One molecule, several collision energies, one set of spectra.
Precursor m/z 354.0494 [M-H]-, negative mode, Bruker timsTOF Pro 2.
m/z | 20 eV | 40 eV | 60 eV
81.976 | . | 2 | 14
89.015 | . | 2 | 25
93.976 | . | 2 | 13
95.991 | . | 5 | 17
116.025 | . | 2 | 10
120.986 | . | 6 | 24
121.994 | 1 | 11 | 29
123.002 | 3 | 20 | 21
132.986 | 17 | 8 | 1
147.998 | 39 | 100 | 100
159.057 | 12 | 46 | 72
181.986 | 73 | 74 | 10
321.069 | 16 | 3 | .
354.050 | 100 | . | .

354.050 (C16H12N5OS2-) dominates at low energy and 147.998 (C6H2N3S-) at high energy.
- Label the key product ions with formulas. 181.986 C6H4N3S2-, 159.057 C9H7N2O-, 147.998 C6H2N3S-, 132.986 C6HN2S-
- Which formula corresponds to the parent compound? C16H13N5OS2
- Resolved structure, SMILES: Cc1cccc(-c2nc(CSc3nc(N)c4ccsc4n3)no2)c1
- Chemical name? 2-({[5-(3-methylphenyl)-1,2,4-oxadiazol-3-yl]methyl}sulfanyl)thieno[2,3-d]pyrimidin-4-amine
